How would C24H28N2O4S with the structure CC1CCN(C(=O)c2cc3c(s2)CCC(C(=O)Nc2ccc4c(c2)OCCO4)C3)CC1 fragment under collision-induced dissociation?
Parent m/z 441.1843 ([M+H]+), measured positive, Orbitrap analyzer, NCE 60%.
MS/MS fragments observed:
<peaks>
<pt moz="55.0541" I="63" ion="C4H7+"/>
<pt moz="69.0696" I="5" ion="C5H9+"/>
<pt moz="83.0853" I="28" ion="C6H11+"/>
<pt moz="84.0804" I="7" ion="C5H10N+"/>
<pt moz="98.0962" I="17" ion="C6H12N+"/>
<pt moz="126.0911" I="21" ion="C7H12NO+"/>
<pt moz="135.0263" I="4" ion="C8H7S+"/>
<pt moz="137.0417" I="100" ion="C8H9S+"/>
<pt moz="152.0702" I="8" ion="C8H10NO2+"/>
<pt moz="163.0211" I="71" ion="C9H7OS+"/>
<pt moz="191.0160" I="24" ion="C10H7O2S+"/>
<pt moz="234.1305" I="4" ion="C14H20NS+"/>
<pt moz="262.1263" I="14" ion="C15H20NOS+"/>
<pt moz="342.0779" I="5" ion="C18H16NO4S+"/>
</peaks>
